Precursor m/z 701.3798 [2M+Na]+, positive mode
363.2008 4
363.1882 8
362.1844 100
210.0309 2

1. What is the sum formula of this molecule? C20H25N3O2
2. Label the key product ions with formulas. 362.1844 C20H25N3NaO2+
3. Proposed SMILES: Cc1nc2ccccc2c(C)c1CC(=O)N(CC(N)=O)C1CCCC1
4. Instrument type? Bruker timsTOF Pro 2
5. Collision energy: 20 eV
